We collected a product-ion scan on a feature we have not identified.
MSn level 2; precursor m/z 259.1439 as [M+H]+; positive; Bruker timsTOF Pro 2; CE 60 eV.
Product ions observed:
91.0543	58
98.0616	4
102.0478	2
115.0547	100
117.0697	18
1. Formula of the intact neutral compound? C15H18N2O2
2. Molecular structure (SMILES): C1C(C(=O)NCC=Cc2ccccc2)CC(=O)N1C
3. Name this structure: 1-methyl-5-oxo-N-(3-phenylprop-2-en-1-yl)pyrrolidine-3-carboxamide
